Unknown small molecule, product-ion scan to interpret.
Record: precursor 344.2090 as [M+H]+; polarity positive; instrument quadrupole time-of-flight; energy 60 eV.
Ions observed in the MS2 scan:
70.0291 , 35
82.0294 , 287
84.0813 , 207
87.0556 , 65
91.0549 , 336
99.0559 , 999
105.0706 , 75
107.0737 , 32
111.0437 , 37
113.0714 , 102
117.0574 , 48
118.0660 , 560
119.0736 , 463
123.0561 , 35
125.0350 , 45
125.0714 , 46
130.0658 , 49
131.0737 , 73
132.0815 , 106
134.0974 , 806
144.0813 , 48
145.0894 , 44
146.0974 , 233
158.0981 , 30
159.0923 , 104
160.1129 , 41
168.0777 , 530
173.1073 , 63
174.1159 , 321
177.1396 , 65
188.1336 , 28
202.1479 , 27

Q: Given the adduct [M+H]+, what is the neutral mass? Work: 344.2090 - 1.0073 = 343.2017 Da.
Considering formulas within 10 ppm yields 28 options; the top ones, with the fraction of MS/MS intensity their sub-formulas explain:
C15H26FN5O3 -0.7 ppm, 96%
C16H30N3O3P -2.2 ppm, 95%
C18H25N5O2 +2.6 ppm, 100%
C17H30ClN3O2 -2.7 ppm, 71%
C15H29N5O2S -7.2 ppm, 95%
Formula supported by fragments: C18H25N5O2, +2.6 ppm, RDBE 9.
Working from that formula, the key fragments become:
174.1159 C11H14N2+, loss of C7H12N3O2
168.0777 C7H10N3O2+, loss of C11H16N2
134.0974 C9H12N+, loss of C9H14N4O2
119.0736 C8H9N+, loss of C10H17N4O2
118.0660 C8H8N+, loss of C10H18N4O2
99.0559 C4H7N2O+, loss of C14H19N3O
91.0549 C7H7+, loss of C11H19N5O2
For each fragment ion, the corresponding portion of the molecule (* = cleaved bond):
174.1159 *N1CCN(c2cccc(C)c2)CC1
168.0777 *CCNC(=O)NCc1ccon1
99.0559 *NCc1ccon1
91.0549 *c1cccc(C)c1
Annotated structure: 1-{2-[4-(3-methylphenyl)piperazin-1-yl]ethyl}-3-[(1,2-oxazol-3-yl)methyl]urea (C18H25N5O2), Cc1cccc(N2CCN(CCNC(=O)NCc3ccon3)CC2)c1
